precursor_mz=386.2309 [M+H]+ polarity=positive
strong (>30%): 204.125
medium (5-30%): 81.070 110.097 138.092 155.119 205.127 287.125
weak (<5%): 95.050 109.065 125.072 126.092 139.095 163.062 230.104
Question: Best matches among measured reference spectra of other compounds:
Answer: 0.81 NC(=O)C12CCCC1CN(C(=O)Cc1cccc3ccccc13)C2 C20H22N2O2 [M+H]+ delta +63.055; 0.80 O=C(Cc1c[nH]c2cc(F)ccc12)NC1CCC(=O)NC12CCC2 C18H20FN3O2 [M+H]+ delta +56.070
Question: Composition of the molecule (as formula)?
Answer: C19H27N7O2
Question: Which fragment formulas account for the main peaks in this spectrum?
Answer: 204.125 C10H14N5+; 155.119 C8H15N2O+; 138.092 C8H12NO+; 110.097 C7H12N+; 81.070 C6H9+
Question: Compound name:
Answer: 2-[({[1-(4,6-dimethylpyrimidin-2-yl)-3-methyl-1H-pyrazol-5-yl]carbamoyl}methyl)amino]cyclohexane-1-carboxamide
Question: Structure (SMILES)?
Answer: Cc1cc(C)nc(-n2nc(C)cc2NC(=O)CNC2CCCCC2C(N)=O)n1
Question: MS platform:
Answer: Bruker timsTOF Pro 2
Question: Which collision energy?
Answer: 40 eV
Question: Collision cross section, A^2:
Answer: 192.3
